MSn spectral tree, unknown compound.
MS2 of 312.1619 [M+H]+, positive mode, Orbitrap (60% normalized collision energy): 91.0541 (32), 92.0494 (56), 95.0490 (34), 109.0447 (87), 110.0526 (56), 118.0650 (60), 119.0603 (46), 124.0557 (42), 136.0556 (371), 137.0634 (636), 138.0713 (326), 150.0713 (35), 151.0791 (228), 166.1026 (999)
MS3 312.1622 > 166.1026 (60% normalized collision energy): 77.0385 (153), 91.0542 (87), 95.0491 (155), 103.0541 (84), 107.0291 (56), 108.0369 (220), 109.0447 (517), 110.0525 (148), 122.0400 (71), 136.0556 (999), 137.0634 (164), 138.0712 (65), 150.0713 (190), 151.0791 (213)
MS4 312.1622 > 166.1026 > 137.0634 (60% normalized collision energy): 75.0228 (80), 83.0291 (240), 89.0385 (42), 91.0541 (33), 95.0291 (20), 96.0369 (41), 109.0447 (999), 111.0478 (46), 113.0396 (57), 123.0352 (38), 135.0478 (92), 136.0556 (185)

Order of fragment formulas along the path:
C17H19FN5+ -(C7H6N4)-> C10H13FN+ -(C2H5)-> C8H8FN+
Which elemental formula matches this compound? C17H18FN5. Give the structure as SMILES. CCc1cc(NC(C)c2nnnn2-c2ccccc2)ccc1F.
